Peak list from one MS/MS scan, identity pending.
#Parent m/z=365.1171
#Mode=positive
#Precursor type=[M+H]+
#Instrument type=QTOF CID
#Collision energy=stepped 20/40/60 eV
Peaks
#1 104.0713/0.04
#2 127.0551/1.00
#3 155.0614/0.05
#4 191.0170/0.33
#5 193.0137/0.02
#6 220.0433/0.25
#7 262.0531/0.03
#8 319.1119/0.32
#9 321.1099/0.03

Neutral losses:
CH2O2 (formic acid (or H2O + CO)) to 319.1119
Predicted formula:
C17H20N2O5S
Structural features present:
carboxylic acid; amide; sulfonamide; benzene ring
Structure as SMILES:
CC(C)(NC(=O)CCNS(=O)(=O)c1ccc2ccccc2c1)C(=O)O
